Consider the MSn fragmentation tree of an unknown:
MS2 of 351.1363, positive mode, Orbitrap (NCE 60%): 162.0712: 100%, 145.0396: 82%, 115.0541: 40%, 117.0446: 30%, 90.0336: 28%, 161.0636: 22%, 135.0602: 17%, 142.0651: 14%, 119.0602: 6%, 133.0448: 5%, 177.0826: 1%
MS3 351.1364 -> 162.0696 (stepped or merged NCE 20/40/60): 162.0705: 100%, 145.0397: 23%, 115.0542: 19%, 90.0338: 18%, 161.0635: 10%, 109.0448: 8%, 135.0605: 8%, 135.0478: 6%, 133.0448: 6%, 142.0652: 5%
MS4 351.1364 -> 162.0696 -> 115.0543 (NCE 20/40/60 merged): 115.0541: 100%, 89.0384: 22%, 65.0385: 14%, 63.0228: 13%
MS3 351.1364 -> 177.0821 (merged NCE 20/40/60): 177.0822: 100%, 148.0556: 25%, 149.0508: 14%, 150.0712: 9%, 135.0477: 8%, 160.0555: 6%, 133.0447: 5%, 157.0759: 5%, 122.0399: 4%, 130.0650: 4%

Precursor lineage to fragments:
C18H16FN6O+ -(C8H6N4O)-> C10H10FN2+
{"adduct": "[M+H]+", "formula": "C18H15FN6O", "smiles": "O=C(NCCc1c[nH]c2ccc(F)cc12)c1ccccc1-n1cnnn1"}
